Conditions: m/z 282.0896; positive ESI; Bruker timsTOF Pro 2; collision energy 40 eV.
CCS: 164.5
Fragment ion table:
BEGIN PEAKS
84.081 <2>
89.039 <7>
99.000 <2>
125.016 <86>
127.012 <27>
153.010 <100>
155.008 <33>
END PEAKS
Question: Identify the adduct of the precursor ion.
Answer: [M+H]+
Question: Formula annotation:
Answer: C14H16ClNO3
Question: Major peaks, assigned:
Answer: 153.010 C8H6ClO+; 125.016 C7H6Cl+; 89.039 C7H5+
Question: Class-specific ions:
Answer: 125.016 = chlorobenzyl
Question: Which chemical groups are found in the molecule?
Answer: carboxylic acid; amide; benzene ring; pyrrolidine; aryl chloride
Question: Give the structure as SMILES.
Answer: Cc1cc(Cl)cc(C(=O)N2CCC(C)(C(=O)O)C2)c1
